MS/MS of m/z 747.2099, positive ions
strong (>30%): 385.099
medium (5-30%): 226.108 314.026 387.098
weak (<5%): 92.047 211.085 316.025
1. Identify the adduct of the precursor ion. [2M+Na]+
2. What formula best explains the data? C18H19FN2O3S
3. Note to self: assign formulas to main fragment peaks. 385.099 C18H19FN2NaO3S+; 314.026 C14H10FNNaO3S+; 211.085 C11H12N2NaO+
4. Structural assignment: Cc1cccc(NS(=O)(=O)c2ccccc2F)c1C(=O)N1CCCC1
5. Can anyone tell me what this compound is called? 2-fluoro-N-[3-methyl-2-(pyrrolidine-1-carbonyl)phenyl]benzene-1-sulfonamide
6. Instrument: Bruker timsTOF Pro 2
7. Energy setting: stepped 20/40/60 eV
8. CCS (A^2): 259.7
